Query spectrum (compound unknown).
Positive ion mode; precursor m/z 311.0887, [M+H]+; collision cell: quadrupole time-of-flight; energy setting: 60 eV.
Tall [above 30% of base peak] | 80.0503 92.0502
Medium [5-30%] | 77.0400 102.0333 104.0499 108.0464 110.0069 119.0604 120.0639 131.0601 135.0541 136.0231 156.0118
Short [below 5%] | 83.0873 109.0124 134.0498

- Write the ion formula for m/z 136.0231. C7H6NS+
- Loss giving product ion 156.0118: C8H13NS
- Give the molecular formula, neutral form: C14H18N2O2S2
- Structural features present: sulfonamide, thioether, benzene ring
- Proposed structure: O=S1(=O)NC(CSC2CCCCC2)=Nc2ccccc21
